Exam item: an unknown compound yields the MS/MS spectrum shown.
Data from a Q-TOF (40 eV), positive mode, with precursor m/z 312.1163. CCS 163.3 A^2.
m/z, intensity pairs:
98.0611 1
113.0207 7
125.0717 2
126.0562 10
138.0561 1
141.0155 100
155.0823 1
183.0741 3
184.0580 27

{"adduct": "[M+H]+", "neutral_mass": "311.1081", "precursor_ion": "C14H16F2N3O3+", "fragments": "184.0580 C9H8F2NO+; 141.0155 C7H3F2O+; 113.0207 C6H3F2+", "formula": "C14H15F2N3O3", "rdbe": "8", "groups": "amide; lactam; benzene ring; aryl fluoride", "smiles": "C(CNC(=O)C1CNC(=O)C1)NC(=O)c1ccc(F)cc1F"}
